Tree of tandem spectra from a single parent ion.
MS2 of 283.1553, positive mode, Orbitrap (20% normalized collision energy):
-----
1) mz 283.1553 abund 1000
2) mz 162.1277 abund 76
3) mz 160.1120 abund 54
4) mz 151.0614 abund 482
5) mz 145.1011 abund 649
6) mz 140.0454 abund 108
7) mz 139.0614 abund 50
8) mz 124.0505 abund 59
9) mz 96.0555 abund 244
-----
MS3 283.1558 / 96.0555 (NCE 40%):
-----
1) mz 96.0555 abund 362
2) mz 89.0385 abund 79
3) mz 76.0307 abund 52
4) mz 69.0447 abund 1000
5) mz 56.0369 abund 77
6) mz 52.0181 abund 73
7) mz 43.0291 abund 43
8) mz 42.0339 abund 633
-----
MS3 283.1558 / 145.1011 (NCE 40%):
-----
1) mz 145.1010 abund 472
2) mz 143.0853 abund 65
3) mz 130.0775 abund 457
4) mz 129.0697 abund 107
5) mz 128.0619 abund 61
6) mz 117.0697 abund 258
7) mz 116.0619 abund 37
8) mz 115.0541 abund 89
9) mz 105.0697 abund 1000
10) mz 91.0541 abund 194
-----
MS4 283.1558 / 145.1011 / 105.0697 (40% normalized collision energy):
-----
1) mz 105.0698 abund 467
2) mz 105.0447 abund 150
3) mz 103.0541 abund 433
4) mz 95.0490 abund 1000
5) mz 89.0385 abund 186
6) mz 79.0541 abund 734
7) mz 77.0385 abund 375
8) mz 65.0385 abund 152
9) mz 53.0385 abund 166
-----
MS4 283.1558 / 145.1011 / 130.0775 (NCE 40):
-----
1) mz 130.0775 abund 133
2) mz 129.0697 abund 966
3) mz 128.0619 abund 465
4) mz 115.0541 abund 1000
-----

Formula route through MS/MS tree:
C16H19N4O+, minus C12H13NO gives C4H6N3+
C16H19N4O+, minus C5H6N4O gives C11H13+, minus C3H4 gives C8H9+
C16H19N4O+, minus C5H6N4O gives C11H13+, minus CH3 gives C10H10+
{"adduct": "[M+H]+", "formula": "C16H18N4O", "smiles": "Cc1ccccc1C1CCN(C(=O)c2nccnc2N)C1"}
